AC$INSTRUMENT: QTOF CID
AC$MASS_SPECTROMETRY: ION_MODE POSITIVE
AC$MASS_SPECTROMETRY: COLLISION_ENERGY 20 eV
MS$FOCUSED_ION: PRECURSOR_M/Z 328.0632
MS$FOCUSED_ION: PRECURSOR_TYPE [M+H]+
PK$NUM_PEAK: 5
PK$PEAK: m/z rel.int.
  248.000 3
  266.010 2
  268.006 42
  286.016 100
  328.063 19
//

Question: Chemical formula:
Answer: C12H13F4NO3S
Question: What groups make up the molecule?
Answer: amide; sulfone; benzene ring; trifluoromethyl; aryl fluoride
Question: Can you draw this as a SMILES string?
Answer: CC(C)S(=O)(=O)c1ccc(F)c(C(=O)NCC(F)(F)F)c1
